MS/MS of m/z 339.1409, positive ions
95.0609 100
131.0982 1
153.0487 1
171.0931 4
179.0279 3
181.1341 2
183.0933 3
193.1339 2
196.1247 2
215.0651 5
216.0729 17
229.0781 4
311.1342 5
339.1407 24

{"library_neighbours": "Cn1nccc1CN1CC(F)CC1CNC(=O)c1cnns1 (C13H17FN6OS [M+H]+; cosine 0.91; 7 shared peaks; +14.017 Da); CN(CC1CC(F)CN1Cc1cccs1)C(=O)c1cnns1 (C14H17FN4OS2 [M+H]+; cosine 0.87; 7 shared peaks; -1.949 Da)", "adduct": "[M+H]+", "neutral_mass": "338.1325", "formula": "C14H19FN6OS", "precursor_ion": "C14H20FN6OS+", "smiles": "CN(CC1CC(F)CN1Cc1ccnn1C)C(=O)c1cnns1", "instrument": "Bruker timsTOF Pro 2", "collision_energy": "20 eV"}
